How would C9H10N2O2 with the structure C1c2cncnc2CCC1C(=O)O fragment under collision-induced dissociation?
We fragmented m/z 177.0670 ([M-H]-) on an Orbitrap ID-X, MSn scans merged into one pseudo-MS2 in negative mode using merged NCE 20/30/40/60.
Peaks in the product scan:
50.003: I = 26 | 90.035: I = 102 [C6H4N-] | 115.030: I = 52 [C7H3N2-]
117.046: I = 1000 [C7H5N2-] | 130.053: I = 50 [C8H6N2-] | 131.061: I = 472 [C8H7N2-]
133.077: I = 274 [C8H9N2-] | 177.067: I = 277 [C9H9N2O2-]
